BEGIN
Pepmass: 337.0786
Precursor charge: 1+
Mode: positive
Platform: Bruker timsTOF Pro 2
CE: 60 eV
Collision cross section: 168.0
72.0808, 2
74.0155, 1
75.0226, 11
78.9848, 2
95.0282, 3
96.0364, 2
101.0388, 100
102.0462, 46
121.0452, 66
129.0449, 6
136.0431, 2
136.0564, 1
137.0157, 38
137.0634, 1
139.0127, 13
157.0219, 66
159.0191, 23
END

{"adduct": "[M+H]+", "candidate_formulas": "C10H21FO7S2 (+0.1 ppm), C13H18ClFN2O3S (+0.8 ppm), C8H22Cl2N6S2 (-3.3 ppm), C12H7F3N8O (+5.5 ppm), C10H16N4O7S (-7.9 ppm); 110 CHNOPSFCl formulas within 10 ppm", "formula": "C13H18ClFN2O3S", "fragments": "157.0219 C8H7ClF+; 137.0157 C8H6Cl+; 121.0452 C8H6F+; 102.0462 C8H6+; 101.0388 C8H5+", "smiles": "CC(C)(NS(C)(=O)=O)C(=O)NCCc1ccc(F)cc1Cl"}
